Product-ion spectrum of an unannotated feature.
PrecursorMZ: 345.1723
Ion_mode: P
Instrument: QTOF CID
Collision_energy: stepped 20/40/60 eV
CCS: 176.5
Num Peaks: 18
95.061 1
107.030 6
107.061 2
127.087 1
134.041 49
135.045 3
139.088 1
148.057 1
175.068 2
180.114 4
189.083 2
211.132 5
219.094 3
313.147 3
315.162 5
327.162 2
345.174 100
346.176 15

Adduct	[M+H]+
Formula	C18H21FN4O2
Smiles	COCCn1cc(C2OCCC2NCc2ccc(F)c(C#N)c2)cn1
Name	2-fluoro-5-({[(2R,3S)-2-[1-(2-methoxyethyl)-1H-pyrazol-4-yl]oxolan-3-yl]amino}methyl)benzonitrile
